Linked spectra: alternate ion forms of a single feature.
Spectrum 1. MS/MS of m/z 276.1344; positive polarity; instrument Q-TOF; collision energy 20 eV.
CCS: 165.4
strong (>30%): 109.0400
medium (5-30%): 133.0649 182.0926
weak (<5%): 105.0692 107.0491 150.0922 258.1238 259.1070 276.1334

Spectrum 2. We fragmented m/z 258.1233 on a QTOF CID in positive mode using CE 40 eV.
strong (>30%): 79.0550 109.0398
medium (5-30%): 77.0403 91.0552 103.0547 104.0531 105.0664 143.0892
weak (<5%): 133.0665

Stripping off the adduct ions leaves 275.1271 from 276.1344 as [M+H]+; 275.1266 from 258.1233 as [M+H-H2O]+.
1. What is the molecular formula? C14H17N3O3
2. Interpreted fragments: from the [M+H]+ precursor, 258.1238 C14H16N3O2+, 182.0926 C8H12N3O2+, 150.0922 C9H12NO+, 133.0649 C9H9O+, 109.0400 C5H5N2O+
3. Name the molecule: N-(2-hydroxy-3-phenoxypropyl)-1-methyl-1H-pyrazole-4-carboxamide
4. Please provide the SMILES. Cn1cc(C(=O)NCC(O)COc2ccccc2)cn1
